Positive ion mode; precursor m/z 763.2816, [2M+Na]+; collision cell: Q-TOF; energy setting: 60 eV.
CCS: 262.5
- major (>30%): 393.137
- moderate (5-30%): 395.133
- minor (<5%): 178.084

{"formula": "C18H24ClFN2O3", "groups": "urea; benzene ring; morpholine; aryl fluoride; aryl chloride", "smiles": "C(CC)(NC(=O)N1CCOC(c2ccc(F)c(Cl)c2)C1)C1CCCO1", "name": "2-(3-chloro-4-fluorophenyl)-N-[1-(oxolan-2-yl)propyl]morpholine-4-carboxamide"}
